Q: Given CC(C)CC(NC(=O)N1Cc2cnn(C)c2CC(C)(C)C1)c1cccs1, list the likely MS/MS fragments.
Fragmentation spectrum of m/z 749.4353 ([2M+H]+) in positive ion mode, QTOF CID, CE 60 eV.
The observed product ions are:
5–30 %: m/z 137.106 [C8H13N2+] 180.148 [C10H18N3+]
> 30 %: m/z 97.011 [C5H5S+] 109.077 [C6H9N2+] 206.130 [C11H16N3O+] 375.222 [C20H31N4OS+]
